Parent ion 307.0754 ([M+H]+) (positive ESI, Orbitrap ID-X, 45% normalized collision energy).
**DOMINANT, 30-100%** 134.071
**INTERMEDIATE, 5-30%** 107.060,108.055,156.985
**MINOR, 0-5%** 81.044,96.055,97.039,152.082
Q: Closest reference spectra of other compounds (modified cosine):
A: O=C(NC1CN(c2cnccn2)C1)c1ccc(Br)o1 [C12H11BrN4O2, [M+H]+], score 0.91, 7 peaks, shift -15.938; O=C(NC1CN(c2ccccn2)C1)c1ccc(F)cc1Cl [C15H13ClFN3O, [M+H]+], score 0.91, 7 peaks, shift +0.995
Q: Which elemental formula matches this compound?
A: C14H12ClFN4O
Q: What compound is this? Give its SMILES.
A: O=C(NC1CN(c2cnccn2)C1)c1cc(F)cc(Cl)c1
